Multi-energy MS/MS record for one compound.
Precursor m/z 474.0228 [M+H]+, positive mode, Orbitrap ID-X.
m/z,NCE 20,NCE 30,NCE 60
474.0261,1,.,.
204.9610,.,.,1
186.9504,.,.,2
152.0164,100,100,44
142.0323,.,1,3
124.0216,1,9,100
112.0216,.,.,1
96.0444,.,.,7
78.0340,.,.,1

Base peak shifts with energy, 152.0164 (C7H6NOS+) first, then 124.0216 (C6H6NS+) at the top of the ramp.
Question: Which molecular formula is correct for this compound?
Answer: C19H16BrN5O3S
Question: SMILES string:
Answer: Cn1ncc(Br)c1C(=O)Oc1cccc(C=NNC(=O)CSc2ccccn2)c1
